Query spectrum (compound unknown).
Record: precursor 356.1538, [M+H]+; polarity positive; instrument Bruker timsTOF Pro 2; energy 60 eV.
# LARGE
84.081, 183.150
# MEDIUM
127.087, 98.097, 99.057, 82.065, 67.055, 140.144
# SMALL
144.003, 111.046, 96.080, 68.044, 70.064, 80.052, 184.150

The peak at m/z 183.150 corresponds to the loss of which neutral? C7H5ClFNO
Substructure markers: 84.081 = tetrahydropyridinium (piperidine type)
Which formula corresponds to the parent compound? C17H23ClFN3O2
RDBE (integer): 7
Chemical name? N-(1-butylpiperidin-4-yl)-N'-(4-chloro-2-fluorophenyl)ethanediamide
SMILES: C1CN(CCCC)CCC1NC(=O)C(=O)Nc1ccc(Cl)cc1F
